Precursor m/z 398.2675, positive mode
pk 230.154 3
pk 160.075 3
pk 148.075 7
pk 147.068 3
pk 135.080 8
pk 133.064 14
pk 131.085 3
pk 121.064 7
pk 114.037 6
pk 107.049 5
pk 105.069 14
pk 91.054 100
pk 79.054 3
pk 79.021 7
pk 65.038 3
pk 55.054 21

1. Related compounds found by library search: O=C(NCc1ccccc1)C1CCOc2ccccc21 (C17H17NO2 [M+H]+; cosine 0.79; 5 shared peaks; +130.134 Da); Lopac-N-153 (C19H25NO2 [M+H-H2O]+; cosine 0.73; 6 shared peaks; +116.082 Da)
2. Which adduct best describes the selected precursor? [M+H-H2O]+
3. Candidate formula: C25H37NO4
4. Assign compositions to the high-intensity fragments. 135.080 C9H11O+, 133.064 C9H9O+, 105.069 C8H9+, 91.054 C7H7+, 55.054 C4H7+
5. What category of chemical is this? Benzenoids > Benzene and substituted derivatives > Benzyl alcohols
6. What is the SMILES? OCc1cc(C(O)CNCCCCCCOCCCCc2ccccc2)ccc1O
7. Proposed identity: salmeterol
8. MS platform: Orbitrap ID-X
9. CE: 60% (normalized)
